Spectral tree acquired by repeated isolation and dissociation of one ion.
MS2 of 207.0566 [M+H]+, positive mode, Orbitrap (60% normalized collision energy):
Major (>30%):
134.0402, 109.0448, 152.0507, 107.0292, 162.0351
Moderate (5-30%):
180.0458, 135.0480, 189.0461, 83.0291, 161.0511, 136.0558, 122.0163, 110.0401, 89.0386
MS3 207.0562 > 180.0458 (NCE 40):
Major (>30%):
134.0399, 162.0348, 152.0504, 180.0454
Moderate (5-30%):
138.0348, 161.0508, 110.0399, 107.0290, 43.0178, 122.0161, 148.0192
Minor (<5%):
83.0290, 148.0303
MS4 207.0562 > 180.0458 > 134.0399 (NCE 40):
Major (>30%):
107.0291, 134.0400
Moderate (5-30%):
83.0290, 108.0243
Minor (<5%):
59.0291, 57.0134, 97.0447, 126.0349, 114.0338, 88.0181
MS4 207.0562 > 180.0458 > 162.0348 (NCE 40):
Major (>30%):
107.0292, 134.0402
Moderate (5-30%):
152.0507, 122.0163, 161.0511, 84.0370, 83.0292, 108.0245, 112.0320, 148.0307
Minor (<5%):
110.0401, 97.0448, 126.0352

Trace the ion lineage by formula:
C10H8FN2O2+ -(CHN)-> C9H7FNO2+ -(CH2O2)-> C8H5FN+
C10H8FN2O2+ -(CHN)-> C9H7FNO2+ -(H2O)-> C9H5FNO+
Formula	C10H7FN2O2
Smiles	O=C(O)c1cc(F)ccc1-n1ccnc1
